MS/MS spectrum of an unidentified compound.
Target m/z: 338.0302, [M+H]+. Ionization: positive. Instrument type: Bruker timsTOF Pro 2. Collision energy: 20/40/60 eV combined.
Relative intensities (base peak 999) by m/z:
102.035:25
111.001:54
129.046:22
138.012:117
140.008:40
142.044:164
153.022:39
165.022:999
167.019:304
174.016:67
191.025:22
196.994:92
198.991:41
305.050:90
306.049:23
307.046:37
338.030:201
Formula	C13H12ClN5S2
Smiles	Clc1ccc2[nH]c(CSc3nnc(NC4CC4)s3)nc2c1
Name	5-{[(5-chloro-1H-1,3-benzodiazol-2-yl)methyl]sulfanyl}-N-cyclopropyl-1,3,4-thiadiazol-2-amine
